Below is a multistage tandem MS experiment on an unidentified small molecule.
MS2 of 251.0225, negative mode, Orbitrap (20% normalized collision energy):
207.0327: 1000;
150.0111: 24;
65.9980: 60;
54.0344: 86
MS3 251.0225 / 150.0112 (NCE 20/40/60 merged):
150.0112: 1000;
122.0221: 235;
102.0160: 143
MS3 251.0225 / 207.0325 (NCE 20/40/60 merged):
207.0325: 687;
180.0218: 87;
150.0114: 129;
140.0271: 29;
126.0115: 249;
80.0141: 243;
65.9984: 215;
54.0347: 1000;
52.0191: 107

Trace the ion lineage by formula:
C11H8ClN2O3-, minus C3H3NO3 gives C8H5ClN-
C11H8ClN2O3-, minus CO2 gives C10H8ClN2O-
1. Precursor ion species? [M-H]-
2. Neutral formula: C11H9ClN2O3
3. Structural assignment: O=C(O)CC1=NN(c2cccc(Cl)c2)C(=O)C1
